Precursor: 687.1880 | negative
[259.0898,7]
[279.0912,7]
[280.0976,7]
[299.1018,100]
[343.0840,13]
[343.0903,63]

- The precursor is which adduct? [2M-H]-
- Monoisotopic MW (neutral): 344.0984
- Provide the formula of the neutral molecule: C15H15F3N2O4
- Substructures: carboxylic acid, amide, lactam, benzene ring, trifluoromethyl
- Give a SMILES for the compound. O=C(CC(F)(F)F)NC1CCN(C(C(=O)O)c2ccccc2)C1=O
- Which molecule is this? 2-[2-oxo-3-(3,3,3-trifluoropropanamido)pyrrolidin-1-yl]-2-phenylacetic acid
- Instrument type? Bruker timsTOF Pro 2
- Energy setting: 20 eV
- Collision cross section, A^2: 243.1
